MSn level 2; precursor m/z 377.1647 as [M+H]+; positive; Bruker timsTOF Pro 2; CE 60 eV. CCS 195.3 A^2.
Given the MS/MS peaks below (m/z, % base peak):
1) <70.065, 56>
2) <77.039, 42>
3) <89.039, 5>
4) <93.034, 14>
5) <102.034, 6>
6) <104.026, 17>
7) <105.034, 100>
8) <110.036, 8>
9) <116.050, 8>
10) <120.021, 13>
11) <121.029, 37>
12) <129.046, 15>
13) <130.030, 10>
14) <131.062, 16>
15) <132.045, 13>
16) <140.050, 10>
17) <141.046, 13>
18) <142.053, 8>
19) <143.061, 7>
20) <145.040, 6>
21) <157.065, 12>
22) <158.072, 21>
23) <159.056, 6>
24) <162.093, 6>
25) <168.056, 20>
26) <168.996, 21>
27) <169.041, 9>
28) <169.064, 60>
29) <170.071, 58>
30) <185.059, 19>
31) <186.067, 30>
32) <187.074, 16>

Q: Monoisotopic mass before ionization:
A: 376.1569
Q: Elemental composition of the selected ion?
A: C18H25N4O3S+
Q: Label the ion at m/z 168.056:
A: C10H6N3+
Q: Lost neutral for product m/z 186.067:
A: C8H17NO2S
Q: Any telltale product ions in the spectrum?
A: 105.034 = benzoyl, 77.039 = phenyl, 70.065 = pyrrolinium (proline/pyrrolidine immonium)
Q: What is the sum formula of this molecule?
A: C18H24N4O3S
Q: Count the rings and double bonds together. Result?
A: 9
Q: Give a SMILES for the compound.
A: CCC(C)n1nccc1NC(=O)c1cccc(S(=O)(=O)N2CCCC2)c1
